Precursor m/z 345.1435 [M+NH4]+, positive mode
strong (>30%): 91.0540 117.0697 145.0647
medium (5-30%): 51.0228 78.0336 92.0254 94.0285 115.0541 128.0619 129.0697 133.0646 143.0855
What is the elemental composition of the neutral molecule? C18H17NO5. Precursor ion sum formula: C18H21N2O5+. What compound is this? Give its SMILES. O=C1OC(COc2ccccc2[N+](=O)[O-])CC1Cc1ccccc1. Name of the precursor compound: 3BDO. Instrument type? Orbitrap ID-X. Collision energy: 60% (normalized).
